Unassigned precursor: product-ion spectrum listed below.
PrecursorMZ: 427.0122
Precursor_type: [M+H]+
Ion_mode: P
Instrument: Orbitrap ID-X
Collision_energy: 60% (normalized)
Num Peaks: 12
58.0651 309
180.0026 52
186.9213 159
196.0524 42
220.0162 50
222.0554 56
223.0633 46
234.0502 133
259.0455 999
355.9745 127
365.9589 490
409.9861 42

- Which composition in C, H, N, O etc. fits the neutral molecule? C20H15BrN2O2S
- List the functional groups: imide, primary amine, benzene ring, aryl bromide
- Candidate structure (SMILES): NCCN1C(=O)c2cccc3c(Sc4ccc(Br)cc4)ccc(c23)C1=O
- Proposed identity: MCL-1/BCL-2-IN-2
